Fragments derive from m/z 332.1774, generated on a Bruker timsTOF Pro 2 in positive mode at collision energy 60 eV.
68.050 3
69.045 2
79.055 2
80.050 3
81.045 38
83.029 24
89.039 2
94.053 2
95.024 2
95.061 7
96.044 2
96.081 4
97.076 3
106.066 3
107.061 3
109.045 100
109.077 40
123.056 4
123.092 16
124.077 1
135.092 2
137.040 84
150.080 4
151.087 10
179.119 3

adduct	[M+H]+
neutral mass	331.1696
formula	C18H22FN3O2
fragments	151.087 C8H11N2O+, 137.040 C8H6FO+, 109.045 C7H6F+, 97.076 C5H9N2+, 95.061 C5H7N2+, 81.045 C4H5N2+, 80.050 C5H6N+
diagnostic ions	109.045 = fluorobenzyl
groups	amide; benzene ring; pyrazole; aryl fluoride
name	N-[(2R,3S)-2-(1-ethyl-1H-pyrazol-4-yl)oxan-3-yl]-2-fluoro-5-methylbenzamide
smiles	CCn1cc(C2OCCCC2NC(=O)c2cc(C)ccc2F)cn1
